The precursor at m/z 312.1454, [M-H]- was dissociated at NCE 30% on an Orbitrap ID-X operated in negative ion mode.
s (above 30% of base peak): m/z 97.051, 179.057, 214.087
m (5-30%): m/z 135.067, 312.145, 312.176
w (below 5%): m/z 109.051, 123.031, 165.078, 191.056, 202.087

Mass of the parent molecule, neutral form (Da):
313.1539
Precursor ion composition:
C16H18N5O2-
Fragment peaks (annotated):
214.087 C13H12NO2-, 202.087 C12H12NO2-, 191.056 C8H7N4O2-, 179.057 C7H7N4O2-, 135.067 C6H7N4-, 97.051 C3H5N4-
What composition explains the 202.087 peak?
C12H12NO2-
Neutral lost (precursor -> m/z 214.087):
C3H6N4
What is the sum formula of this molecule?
C16H19N5O2
What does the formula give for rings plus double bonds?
10
Which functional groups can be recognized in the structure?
amide, lactam, benzene ring
Write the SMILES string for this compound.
CCc1ccccc1N1CC(C(=O)Nc2n[nH]c(C)n2)CC1=O
